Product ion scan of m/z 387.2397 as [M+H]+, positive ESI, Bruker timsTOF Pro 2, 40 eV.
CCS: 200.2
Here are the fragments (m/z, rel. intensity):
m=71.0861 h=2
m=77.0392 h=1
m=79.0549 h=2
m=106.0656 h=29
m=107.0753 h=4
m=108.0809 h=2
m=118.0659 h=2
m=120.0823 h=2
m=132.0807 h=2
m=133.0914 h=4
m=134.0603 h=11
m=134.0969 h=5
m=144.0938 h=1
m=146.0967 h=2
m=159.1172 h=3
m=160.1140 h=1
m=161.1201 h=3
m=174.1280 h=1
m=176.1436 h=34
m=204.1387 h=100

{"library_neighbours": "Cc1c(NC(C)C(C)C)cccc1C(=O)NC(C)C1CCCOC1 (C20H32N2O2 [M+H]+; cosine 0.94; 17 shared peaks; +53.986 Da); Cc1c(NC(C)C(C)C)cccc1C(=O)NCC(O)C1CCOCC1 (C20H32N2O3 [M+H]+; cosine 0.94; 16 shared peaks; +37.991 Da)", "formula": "C21H30N4O3", "smiles": "COC1CC(c2nnc(C)o2)N(C(=O)c2cccc(NC(C)C(C)C)c2C)C1"}
